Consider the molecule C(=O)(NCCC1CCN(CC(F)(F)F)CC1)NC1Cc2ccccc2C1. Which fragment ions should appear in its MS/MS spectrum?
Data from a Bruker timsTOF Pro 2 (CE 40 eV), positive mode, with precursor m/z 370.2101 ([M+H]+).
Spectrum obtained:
s over 30%:
194.116
m 5 to 30%:
117.071 237.122
w up to 5%:
112.038 112.113 138.053
